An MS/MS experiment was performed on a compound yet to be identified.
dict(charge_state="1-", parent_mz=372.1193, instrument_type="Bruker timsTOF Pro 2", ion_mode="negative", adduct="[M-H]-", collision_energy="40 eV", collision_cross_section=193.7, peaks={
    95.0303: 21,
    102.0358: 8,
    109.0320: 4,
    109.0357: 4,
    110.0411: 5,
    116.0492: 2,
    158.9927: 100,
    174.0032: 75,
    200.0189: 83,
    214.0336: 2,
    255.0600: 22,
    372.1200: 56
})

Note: [M-H]- assumed; M = 372.1193 + 1.0073 = 373.1266 Da.
Accurate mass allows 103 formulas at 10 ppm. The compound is C19H20FN3O2S (+1.5 ppm, 11 rings plus double bonds).
The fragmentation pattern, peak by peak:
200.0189 C8H7FNO2S-, loss of C11H12N2
174.0032 C6H5FNO2S-, loss of C13H14N2
158.9927 C6H4FO2S-, loss of C13H15N3
95.0303 C6H4F-, loss of C13H15N3O2S
Spectrum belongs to N-{1-[(2-cyanophenyl)methyl]piperidin-4-yl}-4-fluorobenzene-1-sulfonamide (C19H20FN3O2S); structure given as N#Cc1ccccc1CN1CCC(NS(=O)(=O)c2ccc(F)cc2)CC1.
